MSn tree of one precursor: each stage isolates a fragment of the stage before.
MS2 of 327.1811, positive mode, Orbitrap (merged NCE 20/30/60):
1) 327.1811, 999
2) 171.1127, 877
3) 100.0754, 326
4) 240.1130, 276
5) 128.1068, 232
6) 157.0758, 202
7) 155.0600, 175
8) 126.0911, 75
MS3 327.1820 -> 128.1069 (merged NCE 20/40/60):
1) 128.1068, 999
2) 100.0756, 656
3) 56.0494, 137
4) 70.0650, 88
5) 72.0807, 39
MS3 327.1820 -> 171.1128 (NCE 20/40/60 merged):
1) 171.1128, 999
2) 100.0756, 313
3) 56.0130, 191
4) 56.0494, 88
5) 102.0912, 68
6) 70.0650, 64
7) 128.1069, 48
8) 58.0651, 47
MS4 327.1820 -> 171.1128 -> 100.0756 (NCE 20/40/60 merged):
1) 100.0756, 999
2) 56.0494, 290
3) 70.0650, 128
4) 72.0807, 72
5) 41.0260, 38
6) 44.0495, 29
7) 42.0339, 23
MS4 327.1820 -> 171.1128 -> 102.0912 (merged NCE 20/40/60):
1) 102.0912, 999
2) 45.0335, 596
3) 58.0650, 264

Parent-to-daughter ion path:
C18H23N4O2+ -(C11H9N3O)-> C7H14NO+
1. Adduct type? [M+H]+
2. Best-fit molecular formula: C18H22N4O2
3. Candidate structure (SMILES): Cc1ccc(-c2nc(C#N)c(NCCCN3CCOCC3)o2)cc1
